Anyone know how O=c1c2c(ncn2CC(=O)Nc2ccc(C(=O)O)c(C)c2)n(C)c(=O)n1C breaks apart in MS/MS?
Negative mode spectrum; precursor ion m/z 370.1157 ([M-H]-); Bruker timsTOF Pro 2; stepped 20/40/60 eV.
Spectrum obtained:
79.030	7
122.036	10
132.046	12	C8H6NO-
136.051	12
164.034	29	C8H6NO3-
176.036	9	C9H6NO3-
179.058	100	C7H7N4O2-
370.116	74	C17H16N5O5-
